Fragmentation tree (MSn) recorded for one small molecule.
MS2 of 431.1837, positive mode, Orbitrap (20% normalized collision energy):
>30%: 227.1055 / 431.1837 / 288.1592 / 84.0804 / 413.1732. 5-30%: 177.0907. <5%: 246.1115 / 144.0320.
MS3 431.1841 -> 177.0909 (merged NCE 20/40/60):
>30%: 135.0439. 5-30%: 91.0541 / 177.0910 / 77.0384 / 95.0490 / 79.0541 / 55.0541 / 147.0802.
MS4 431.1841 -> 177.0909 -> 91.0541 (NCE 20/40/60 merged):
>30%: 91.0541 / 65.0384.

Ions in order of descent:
C22H28ClN4O3+ -(C11H15ClN4O)-> C11H13O2+ -(C4H6O2)-> C7H7+
Question: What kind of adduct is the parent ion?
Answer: [M+H]+
Question: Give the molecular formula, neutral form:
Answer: C22H27ClN4O3
Question: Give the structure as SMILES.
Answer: CN(c1ncc(Cl)cn1)C1CCN(C(=O)COc2cccc3c2OC(C)(C)C3)CC1
